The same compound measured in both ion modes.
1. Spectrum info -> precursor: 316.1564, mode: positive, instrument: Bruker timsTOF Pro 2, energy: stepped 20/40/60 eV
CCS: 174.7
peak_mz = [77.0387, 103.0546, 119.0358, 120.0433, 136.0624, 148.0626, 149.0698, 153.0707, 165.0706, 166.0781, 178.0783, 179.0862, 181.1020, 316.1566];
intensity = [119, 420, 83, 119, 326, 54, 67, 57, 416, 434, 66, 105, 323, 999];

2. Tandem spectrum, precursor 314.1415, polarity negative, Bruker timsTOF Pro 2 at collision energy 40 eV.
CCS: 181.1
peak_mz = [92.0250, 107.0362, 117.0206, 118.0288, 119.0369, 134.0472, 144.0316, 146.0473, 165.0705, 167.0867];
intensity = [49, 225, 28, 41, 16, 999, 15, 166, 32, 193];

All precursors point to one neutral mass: 315.1491 from 316.1564 as [M+H]+, 315.1488 from 314.1415 as [M-H]-.
{"formula": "C19H17N5", "fragments": "from the [M-H]- precursor, 167.0867 C13H11-; 165.0705 C13H9-; 146.0473 C6H4N5-; 134.0472 C5H4N5-; 118.0288 C5H2N4-", "smiles": "c1ccc(C(CNc2ncnc3nc[nH]c23)c2ccccc2)cc1", "name": "N-(2,2-diphenylethyl)-7H-purin-6-amine"}
